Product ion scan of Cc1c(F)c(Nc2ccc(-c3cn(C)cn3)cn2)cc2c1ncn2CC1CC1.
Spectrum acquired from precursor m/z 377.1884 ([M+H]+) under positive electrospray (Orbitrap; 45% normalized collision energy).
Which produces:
| m/z | rel. int. |
|---|---|
| 55.0543 | 15 |
| 173.0826 | 35 |
| 302.1281 | 46 |
| 303.1357 | 100 |
| 307.1108 | 20 |
| 315.1358 | 43 |
| 316.1436 | 16 |
| 321.1264 | 14 |
| 323.1420 | 37 |
| 335.1420 | 15 |
| 357.1826 | 52 |
| 377.1891 | 35 |
